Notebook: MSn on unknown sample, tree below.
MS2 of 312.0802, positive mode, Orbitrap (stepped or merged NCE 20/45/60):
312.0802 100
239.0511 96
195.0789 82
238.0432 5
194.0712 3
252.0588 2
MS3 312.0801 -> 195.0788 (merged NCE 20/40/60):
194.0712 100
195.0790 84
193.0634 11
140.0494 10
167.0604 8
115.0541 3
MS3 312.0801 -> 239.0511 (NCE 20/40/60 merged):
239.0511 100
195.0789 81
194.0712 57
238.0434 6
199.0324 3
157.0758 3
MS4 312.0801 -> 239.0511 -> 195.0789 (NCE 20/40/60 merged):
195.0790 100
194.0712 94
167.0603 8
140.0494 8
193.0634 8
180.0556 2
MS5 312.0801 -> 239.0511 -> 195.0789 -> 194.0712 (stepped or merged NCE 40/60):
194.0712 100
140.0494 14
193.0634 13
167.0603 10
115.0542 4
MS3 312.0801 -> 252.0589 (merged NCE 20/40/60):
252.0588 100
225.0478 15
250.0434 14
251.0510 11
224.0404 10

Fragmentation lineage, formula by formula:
C16H14N3O2S+ -(C3H5O2)-> C13H9N3S+ -(CS)-> C12H9N3+ -(H)-> C12H8N3+
C16H14N3O2S+ -(C2H4O2)-> C14H10N3S+
Q: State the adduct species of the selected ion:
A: [M+H]+
Q: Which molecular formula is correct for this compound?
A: C16H13N3O2S
Q: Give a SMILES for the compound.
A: COC(=O)CSc1cc(C)c(C#N)c2nc3ccccc3n12
